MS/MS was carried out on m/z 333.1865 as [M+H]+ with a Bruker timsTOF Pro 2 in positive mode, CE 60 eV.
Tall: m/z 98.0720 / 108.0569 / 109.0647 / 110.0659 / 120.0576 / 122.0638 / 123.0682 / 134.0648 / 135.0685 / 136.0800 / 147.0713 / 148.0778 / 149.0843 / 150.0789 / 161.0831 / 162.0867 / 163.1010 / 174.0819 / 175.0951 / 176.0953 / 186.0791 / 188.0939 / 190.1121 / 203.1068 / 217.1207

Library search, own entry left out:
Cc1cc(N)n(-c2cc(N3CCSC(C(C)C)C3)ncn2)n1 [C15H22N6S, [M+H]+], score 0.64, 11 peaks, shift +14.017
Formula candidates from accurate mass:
C12H27ClF2N4O2 (+0.5 ppm), C16H24N6S (+2.7 ppm), C12H24N6O5 (-4.8 ppm), C13H20N10O (-8.8 ppm); 32 CHNOPSFCl formulas within 10 ppm
Elemental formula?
C16H24N6S
Product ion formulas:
217.1207 C10H13N6+, 161.0831 C8H9N4+, 109.0647 C5H7N3+, 108.0569 C5H6N3+, 98.0720 C4H8N3+
What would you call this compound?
1-{6-[3-(ethylsulfanyl)azepan-1-yl]pyrimidin-4-yl}-3-methyl-1H-pyrazol-5-amine
Putative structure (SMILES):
n1(-c2cc(N3CCCCC(SCC)C3)ncn2)nc(C)cc1N
